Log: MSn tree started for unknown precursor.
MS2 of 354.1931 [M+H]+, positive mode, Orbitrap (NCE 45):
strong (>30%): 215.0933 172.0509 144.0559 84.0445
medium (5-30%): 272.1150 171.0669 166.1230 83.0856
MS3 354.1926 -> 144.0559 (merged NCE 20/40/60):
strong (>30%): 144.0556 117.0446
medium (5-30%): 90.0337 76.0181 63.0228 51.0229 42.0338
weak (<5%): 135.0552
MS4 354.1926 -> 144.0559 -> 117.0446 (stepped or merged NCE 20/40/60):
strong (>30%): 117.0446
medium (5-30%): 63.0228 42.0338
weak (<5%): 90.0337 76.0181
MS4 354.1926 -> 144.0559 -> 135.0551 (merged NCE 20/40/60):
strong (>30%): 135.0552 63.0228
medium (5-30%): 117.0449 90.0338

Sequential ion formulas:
C19H24N5O2+ -(C11H18N2O2)-> C8H6N3+ -(CHN)-> C7H5N2+
Suggest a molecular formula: C19H23N5O2
What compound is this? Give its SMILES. O=C(NC1CCN(C2CCCCC2)C1=O)c1ccnc(-c2ncc[nH]2)c1
